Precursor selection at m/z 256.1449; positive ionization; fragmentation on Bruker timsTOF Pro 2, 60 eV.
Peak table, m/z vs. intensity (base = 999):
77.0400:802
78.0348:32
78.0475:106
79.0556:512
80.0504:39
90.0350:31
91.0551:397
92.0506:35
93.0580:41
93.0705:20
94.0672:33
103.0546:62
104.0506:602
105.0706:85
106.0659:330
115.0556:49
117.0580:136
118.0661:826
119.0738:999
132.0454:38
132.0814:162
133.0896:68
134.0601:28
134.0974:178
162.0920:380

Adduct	[M+H]+
Formula	C15H17N3O
Fragments	119.0738 C8H9N+; 118.0661 C8H8N+; 77.0400 C6H5+
Rdbe	9
Groups	amide; aniline nitrogen; benzene ring; pyridine
Smiles	CCN(C)c1ccc(C(=O)Nc2cccnc2)cc1
Name	4-[ethyl(methyl)amino]-N-(pyridin-3-yl)benzamide
